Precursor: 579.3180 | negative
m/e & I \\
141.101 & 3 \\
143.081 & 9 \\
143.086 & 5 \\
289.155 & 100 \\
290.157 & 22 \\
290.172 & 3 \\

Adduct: [2M-H]-
Formula: C16H22N2O3
Fragments: 289.155 C16H21N2O3-, 143.081 C6H11N2O2-, 141.101 C7H13N2O-
Smiles: O=C(O)CN1CCN(C(=O)CCCc2ccccc2)CC1
Instrument: Bruker timsTOF Pro 2
Collision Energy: 40 eV
Ccs: 244.1
